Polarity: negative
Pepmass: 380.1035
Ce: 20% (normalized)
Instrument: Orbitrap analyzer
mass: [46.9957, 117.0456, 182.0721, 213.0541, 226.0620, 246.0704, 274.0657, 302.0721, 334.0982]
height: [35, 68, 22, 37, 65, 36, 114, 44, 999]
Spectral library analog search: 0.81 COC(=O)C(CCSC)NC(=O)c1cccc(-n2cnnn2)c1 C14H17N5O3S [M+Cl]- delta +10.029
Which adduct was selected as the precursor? [M+HCOO]-
What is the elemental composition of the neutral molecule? C14H17N5O3S
Formula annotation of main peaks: 334.0982 C14H16N5O3S-; 302.0721 C13H12N5O2S-; 46.9957 CH3S-
Molecular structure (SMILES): COC(=O)C(CCSC)NC(=O)c1ccc(-n2cnnn2)cc1
